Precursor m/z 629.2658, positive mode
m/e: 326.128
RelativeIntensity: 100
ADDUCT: [2M+Na]+
FORMULA: C16H18FN3O2
INSTRUMENT: Bruker timsTOF Pro 2
COLLISION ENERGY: 40 eV
CCS: 234.7
